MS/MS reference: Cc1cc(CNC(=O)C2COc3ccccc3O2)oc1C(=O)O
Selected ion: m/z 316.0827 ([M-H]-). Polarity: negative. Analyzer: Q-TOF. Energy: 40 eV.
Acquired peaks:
83.0499 6
95.0499 6
107.0375 87
108.0212 14
108.0452 19
109.0292 100
118.0289 11
134.0243 35
135.0443 4
137.0604 4
150.0563 3
178.0514 4
CCS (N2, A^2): 168.2
